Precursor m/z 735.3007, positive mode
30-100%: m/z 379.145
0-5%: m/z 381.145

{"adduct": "[2M+Na]+", "formula": "C20H24N2O2S", "fragments": "379.145 C20H24N2NaO2S+", "instrument": "Bruker timsTOF Pro 2", "collision_energy": "20 eV", "ccs": "270.4"}
